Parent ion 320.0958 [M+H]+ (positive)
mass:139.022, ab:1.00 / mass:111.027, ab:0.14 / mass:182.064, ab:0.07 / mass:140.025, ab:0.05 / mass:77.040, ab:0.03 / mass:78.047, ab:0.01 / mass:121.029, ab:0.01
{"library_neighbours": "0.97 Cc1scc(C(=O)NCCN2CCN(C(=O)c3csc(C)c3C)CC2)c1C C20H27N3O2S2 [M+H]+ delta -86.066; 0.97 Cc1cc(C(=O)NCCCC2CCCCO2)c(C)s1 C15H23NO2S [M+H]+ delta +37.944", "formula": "C16H17NO4S", "precursor_ion": "C16H18NO4S+", "fragments": "182.064 C9H12NOS+; 139.022 C7H7OS+; 111.027 C6H7S+", "diagnostic_ions": "77.040 = phenyl", "groups": "carboxylic acid, amide, benzene ring, thiophene", "smiles": "Cc1cc(C(=O)NCCOc2ccc(C(=O)O)cc2)c(C)s1", "instrument": "Bruker timsTOF Pro 2", "collision_energy": "40 eV", "ccs": "179.8"}
